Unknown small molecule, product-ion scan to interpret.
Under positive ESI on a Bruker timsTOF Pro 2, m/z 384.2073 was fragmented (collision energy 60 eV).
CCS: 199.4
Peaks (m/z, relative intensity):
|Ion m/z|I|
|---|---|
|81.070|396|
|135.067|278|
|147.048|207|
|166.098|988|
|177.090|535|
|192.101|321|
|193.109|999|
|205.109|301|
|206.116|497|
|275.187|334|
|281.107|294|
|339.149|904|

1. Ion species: [M+H]+
2. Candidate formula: C17H29N5O3S
3. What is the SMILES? CN(C)CC1CC(O)CN1c1cc(NCC2CCS(=O)(=O)CC2)ncn1
